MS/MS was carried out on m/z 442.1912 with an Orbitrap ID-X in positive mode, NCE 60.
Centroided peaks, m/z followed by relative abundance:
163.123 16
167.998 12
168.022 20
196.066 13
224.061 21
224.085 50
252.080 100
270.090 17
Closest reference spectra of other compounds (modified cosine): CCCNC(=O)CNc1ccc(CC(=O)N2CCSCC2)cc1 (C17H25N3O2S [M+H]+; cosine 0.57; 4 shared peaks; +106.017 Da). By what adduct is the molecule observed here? [M+H]+. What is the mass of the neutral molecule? 441.1835. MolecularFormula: C22H27N5O3S. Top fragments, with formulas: 252.080 C11H14N3O2S+; 224.085 C10H14N3OS+; 168.022 C6H6N3OS+. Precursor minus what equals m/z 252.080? C11H14N2O. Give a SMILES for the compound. CC(C)CN1C(=O)CSc2cnn(CC(=O)N3CCN(c4ccccc4)CC3)c(=O)c21.
